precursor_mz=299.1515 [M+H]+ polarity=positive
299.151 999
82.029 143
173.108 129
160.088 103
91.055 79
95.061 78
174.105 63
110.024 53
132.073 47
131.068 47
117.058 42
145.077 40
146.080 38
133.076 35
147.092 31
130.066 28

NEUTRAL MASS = 298.1430
FORMULA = C16H18N4O2
FRAGMENTS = 173.108 C11H13N2+, 160.088 C9H10N3+, 82.029 C4H4NO+
SMILES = Cc1cc(C(=O)N2C3C=C(c4ccnn4C)CC2CC3)on1
INSTRUMENT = Bruker timsTOF Pro 2
COLLISION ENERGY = stepped 20/40/60 eV
